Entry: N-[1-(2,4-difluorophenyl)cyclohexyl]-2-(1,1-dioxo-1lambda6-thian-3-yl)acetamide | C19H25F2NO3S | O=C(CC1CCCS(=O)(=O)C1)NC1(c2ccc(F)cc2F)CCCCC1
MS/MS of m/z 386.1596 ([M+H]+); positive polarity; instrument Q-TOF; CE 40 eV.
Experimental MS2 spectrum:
81.0709 3
127.0361 100
147.0481 24
153.0517 5
175.0429 54
195.0985 11
